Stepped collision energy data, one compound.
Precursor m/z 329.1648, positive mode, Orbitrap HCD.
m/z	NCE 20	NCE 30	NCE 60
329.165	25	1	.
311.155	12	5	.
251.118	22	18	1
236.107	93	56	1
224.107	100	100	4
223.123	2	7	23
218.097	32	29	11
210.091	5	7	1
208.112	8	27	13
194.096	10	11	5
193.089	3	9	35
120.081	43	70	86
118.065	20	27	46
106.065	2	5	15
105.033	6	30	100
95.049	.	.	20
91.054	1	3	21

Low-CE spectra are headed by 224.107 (C15H14NO+); high-CE spectra are headed by 105.033 (C7H5O+).
ADDUCT: [M+H]+
FRAGMENTS: 311.155 C22H19N2+; 251.118 C16H15N2O+; 236.107 C16H14NO+; 224.107 C15H14NO+; 223.123 C15H15N2+; 218.097 C16H12N+; 208.112 C15H14N+; 194.096 C14H12N+
FORMULA: C22H20N2O
SMILES: O=C(c1ccccc1)C1N(c2ccccc2)CCN1c1ccccc1
NAME: (1,3-Diphenyl-2-imidazolidinyl)(phenyl)methanone
